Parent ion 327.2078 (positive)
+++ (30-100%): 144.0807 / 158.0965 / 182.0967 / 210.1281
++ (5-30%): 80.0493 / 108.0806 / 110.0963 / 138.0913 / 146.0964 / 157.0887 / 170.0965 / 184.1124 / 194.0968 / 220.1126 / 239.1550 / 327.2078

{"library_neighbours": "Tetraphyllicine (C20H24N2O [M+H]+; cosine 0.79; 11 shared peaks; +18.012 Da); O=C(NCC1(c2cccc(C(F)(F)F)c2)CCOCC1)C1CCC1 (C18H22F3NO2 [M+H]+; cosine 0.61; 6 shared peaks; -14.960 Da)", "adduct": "[M+H]+", "neutral_mass": "326.1994", "formula": "C20H26N2O2", "fragments": "210.1281 C15H16N+; 194.0968 C14H12N+; 184.1124 C13H14N+; 182.0967 C13H12N+; 170.0965 C12H12N+; 158.0965 C11H12N+; 144.0807 C10H10N+; 108.0806 C7H10N+", "class": "Ajmaline-sarpagine alkaloids", "smiles": "C12CC3C4N(C)c5ccccc5C45CC(C1C5O)N3C(O)C2CC", "name": "(+)-Ajmaline", "main_family": "Apocynaceae", "instrument": "Orbitrap ID-X", "collision_energy": "60% (normalized)"}
